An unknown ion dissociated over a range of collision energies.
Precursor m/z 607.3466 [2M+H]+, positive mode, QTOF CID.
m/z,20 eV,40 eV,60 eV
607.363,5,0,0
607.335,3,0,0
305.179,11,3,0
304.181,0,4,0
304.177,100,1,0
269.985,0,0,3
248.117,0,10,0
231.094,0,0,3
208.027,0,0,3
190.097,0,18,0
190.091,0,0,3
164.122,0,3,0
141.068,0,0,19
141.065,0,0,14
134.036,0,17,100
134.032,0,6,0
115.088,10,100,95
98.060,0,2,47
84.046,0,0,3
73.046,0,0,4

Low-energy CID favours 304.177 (C15H22N5O2+), whereas high-energy CID favours 134.036 (C6H4N3O+).
- Top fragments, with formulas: 304.177 C15H22N5O2+; 190.097 C10H12N3O+; 141.065 C6H9N2O2+; 134.036 C6H4N3O+; 115.088 C5H11N2O+; 98.060 C5H8NO+
- Formula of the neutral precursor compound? C15H21N5O2
- What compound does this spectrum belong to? 3-(1-tert-butyl-4-cyano-1H-pyrrol-2-yl)-1-[(5-oxopyrrolidin-2-yl)methyl]urea
- Best-matching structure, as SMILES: CC(C)(C)n1cc(C#N)cc1NC(=O)NCC1CCC(=O)N1
